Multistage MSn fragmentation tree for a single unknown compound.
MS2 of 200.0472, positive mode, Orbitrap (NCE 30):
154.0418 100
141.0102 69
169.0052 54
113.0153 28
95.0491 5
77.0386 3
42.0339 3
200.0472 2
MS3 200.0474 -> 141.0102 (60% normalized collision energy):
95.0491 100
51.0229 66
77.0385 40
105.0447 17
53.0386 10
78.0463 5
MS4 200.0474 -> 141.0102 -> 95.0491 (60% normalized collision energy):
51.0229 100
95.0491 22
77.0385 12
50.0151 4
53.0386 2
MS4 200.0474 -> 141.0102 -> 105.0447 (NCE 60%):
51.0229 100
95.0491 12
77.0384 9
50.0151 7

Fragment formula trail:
C9H11ClNO2+ -(C2H5NO)-> C7H6ClO+
Adduct	[M+H]+
Formula	C9H10ClNO2
Smiles	CNC(C(=O)O)c1ccccc1Cl
Name	(R)-2-(2-Chlorophenyl)-2-(methylamino)acetic acid
